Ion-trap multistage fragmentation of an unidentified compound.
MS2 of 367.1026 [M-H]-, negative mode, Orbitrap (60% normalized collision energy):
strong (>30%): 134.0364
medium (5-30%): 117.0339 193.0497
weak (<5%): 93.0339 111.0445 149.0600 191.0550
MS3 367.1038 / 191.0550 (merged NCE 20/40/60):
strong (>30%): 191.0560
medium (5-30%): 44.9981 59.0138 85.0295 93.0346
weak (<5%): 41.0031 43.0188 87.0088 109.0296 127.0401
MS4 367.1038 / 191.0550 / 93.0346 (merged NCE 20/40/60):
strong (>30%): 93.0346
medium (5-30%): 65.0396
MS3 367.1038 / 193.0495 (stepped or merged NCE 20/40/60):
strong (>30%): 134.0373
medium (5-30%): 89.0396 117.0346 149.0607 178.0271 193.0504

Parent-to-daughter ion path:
C17H19O9-, minus C10H8O3 gives C7H11O6-, minus CH6O5 gives C6H5O-
C17H19O9-, minus C7H10O5 gives C10H9O4-
1. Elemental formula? C17H20O9
2. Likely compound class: Alcohols and polyols
3. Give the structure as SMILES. COc1cc(C=CC(=O)OC2CC(O)(C(=O)O)CC(O)C2O)ccc1O
4. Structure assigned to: 3-Feruloylquinic acid
5. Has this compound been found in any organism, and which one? Coffea canephora, Artemisia annua, among others
